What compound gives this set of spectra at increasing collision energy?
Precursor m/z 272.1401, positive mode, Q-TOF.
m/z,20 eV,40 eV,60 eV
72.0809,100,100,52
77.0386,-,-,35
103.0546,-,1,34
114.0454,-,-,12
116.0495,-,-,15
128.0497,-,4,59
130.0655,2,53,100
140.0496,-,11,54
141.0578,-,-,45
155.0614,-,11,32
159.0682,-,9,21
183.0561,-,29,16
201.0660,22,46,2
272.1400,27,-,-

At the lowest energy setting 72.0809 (C4H10N+) is the base peak; at the highest, 130.0655 (C9H8N+) is.
Question: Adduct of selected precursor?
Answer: [M+H]+
Question: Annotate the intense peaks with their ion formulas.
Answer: 201.0660 C11H9N2O2+, 183.0561 C11H7N2O+, 159.0682 C10H9NO+, 155.0614 C10H7N2+, 141.0578 C10H7N+, 140.0496 C10H6N+, 130.0655 C9H8N+, 128.0497 C9H6N+
Question: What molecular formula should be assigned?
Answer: C15H17N3O2
Question: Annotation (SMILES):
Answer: CN(C(=O)NCc1cc(=O)[nH]c2ccccc12)C1CC1
